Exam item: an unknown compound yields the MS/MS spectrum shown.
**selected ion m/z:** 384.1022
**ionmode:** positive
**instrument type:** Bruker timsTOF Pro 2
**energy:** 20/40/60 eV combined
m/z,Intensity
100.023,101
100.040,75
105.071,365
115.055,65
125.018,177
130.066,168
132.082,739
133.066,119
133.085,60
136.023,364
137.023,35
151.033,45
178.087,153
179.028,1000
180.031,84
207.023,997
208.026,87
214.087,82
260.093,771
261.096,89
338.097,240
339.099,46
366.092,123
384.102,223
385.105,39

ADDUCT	[M+H]+
FORMULA	C19H17N3O4S
SMILES	O=C(O)C1Cc2ccccc2CN1C(=O)CCc1nc(-c2ccsc2)no1
NAME	2-{3-[3-(thiophen-3-yl)-1,2,4-oxadiazol-5-yl]propanoyl}-1,2,3,4-tetrahydroisoquinoline-3-carboxylic acid
